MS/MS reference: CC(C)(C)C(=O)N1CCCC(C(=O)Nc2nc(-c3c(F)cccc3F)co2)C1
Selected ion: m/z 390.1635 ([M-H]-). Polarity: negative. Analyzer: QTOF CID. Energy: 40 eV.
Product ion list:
moz: [93.015,113.021,120.026,126.093,152.032,174.024,175.031,194.029,195.038,236.141,342.161,390.166]
relInt: [0.03,0.08,0.03,0.09,0.03,0.14,1.00,0.12,0.72,0.06,0.02,0.16]
